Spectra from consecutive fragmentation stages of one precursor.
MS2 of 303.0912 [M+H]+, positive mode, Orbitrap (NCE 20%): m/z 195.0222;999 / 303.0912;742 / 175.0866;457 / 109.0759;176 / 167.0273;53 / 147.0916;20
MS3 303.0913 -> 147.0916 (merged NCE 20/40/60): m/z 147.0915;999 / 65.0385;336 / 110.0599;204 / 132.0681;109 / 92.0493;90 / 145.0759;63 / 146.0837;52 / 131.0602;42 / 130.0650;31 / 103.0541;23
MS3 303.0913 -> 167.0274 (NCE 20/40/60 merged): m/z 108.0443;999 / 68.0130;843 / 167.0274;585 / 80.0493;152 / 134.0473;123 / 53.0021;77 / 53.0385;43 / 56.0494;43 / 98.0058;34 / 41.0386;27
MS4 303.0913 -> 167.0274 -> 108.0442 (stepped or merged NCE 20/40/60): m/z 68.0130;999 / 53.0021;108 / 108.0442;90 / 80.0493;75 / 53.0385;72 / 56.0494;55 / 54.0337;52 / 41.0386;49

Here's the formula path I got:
C14H15N4O2S+ -(C5H4N2O2S)-> C9H11N2+
C14H15N4O2S+ -(C7H8N2O)-> C7H7N2OS+ -(CHNS)-> C6H6NO+
What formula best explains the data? C14H14N4O2S
Please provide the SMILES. Cc1ccnc(NC(=O)CC2CSc3nccc(=O)n32)c1
